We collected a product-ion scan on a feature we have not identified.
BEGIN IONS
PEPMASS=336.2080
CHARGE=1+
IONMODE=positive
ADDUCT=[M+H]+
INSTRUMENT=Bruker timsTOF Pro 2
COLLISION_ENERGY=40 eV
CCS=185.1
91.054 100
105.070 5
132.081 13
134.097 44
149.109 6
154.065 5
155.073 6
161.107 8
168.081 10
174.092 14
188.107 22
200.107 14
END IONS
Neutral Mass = 335.1998
Precursor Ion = C21H26N3O+
Diagnostic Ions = 91.054 = benzyl/tropylium
Formula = C21H25N3O
Smiles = C1C(N)C(C(=O)N2CCc3ccccc3C2)CN1Cc1ccccc1
